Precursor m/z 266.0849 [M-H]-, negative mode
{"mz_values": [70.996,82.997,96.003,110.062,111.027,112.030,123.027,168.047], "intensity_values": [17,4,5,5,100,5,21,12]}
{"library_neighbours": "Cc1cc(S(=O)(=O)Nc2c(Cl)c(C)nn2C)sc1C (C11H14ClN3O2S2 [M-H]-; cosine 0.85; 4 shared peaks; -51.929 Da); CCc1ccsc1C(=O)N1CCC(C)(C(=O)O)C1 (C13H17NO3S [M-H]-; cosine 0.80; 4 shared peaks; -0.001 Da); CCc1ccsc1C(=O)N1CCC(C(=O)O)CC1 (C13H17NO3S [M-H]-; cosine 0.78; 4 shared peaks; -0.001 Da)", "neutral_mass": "267.0929", "formula": "C13H17NO3S", "fragments": "168.047 C8H10NOS-, 123.027 C7H7S-, 111.027 C6H7S-, 110.062 C6H8NO-, 96.003 C5H4S-", "rdbe": "6", "smiles": "Cc1cc(C(=O)N2CCCCC2C(=O)O)sc1C", "instrument": "Bruker timsTOF Pro 2", "collision_energy": "60 eV", "ccs": "229.8"}
